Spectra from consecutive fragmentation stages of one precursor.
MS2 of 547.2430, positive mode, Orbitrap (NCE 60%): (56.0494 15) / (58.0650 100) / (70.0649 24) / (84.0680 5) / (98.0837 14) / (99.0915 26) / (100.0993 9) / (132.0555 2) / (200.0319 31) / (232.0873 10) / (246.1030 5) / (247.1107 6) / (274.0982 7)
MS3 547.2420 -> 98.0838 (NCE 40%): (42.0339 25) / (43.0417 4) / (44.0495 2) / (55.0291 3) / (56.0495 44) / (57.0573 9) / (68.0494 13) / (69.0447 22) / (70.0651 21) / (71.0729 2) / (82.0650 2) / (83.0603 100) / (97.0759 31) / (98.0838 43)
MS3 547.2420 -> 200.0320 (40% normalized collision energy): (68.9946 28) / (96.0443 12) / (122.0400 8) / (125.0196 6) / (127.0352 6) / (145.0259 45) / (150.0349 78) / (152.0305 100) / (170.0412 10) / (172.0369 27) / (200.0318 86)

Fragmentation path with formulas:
C30H30F3N6O+ -(C25H20F3N4O)-> C5H10N2+
C30H30F3N6O+ -(C21H25N5)-> C9H5F3NO+
Fragmented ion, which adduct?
[M+H]+
Which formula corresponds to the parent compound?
C30H29F3N6O
In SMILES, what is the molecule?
CCc1ccc(C(=O)Nc2cc(CN3CCN(C)CC3)cc(C(F)(F)F)c2)cc1C#Cc1cnc2ccnn2c1
